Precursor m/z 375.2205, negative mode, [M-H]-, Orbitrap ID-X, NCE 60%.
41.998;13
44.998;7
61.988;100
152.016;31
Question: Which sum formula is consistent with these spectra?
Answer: C20H29FN4O2
Question: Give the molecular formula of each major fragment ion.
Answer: 41.998 CNO-
Question: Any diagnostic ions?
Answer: 41.998 = cyanate
Question: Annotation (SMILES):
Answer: O=C(Nc1cc(F)cc(N2CCOCC2)c1)N1CCC(C2CCCN2)CC1
